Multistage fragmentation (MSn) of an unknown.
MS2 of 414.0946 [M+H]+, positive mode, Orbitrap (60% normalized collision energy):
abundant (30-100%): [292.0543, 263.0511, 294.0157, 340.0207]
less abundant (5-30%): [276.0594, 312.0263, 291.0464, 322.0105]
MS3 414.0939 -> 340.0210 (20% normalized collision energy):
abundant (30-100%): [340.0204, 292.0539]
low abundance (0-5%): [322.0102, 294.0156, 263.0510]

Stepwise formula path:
C20H20N3O3S2+ -(C4H10O)-> C16H10N3O2S2+
Q: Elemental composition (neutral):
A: C20H19N3O3S2
Q: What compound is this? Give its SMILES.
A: CC(C)(C)S(=O)(=O)c1cc2c(Nc3ccc4scnc4c3)ccnc2cc1O
